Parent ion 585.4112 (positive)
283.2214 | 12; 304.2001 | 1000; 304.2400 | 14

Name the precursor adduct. [2M+Na]+
Which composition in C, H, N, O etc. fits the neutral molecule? C15H27N3O2
What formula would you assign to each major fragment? 304.2001 C15H27N3NaO2+
Anyone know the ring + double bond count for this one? 4
Instrument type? Bruker timsTOF Pro 2
Collision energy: 20 eV
CCS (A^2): 240.9
